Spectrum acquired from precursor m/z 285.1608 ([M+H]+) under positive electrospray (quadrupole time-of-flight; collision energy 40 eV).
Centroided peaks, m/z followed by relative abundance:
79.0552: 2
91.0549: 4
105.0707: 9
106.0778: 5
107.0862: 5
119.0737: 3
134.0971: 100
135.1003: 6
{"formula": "C17H20N2O2", "fragments": "134.0971 C9H12N+, 119.0737 C8H9N+, 107.0862 C8H11+, 106.0778 C8H10+, 105.0707 C8H9+, 91.0549 C7H7+", "groups": "amide, methoxy, aniline nitrogen, benzene ring", "smiles": "COc1ccc(NC(=O)CNc2cc(C)cc(C)c2)cc1"}
